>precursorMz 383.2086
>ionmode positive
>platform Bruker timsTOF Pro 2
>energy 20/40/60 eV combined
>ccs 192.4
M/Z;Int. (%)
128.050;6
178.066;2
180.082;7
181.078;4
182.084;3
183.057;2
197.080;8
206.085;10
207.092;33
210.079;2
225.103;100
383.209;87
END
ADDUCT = [M+H]+
PRECURSOR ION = C21H27N4O3+
FORMULA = C21H26N4O3
GROUPS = amide; methoxy; aniline nitrogen; carbamate; benzene ring; pyridine; piperidine
SMILES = COC(=O)N1CCCC(NC(=O)c2cc3ccccc3nc2N2CCCC2)C1
NAME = methyl 3-[2-(pyrrolidin-1-yl)quinoline-3-amido]piperidine-1-carboxylate
